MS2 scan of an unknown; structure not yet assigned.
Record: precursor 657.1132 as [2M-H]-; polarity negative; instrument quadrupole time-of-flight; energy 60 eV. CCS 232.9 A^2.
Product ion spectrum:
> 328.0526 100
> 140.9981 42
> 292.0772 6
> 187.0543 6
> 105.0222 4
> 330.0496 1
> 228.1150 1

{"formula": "C13H16ClN3O3S", "smiles": "c1c(O)ccc(Cl)c1NS(=O)(=O)c1cn(CC(C)C)cn1"}
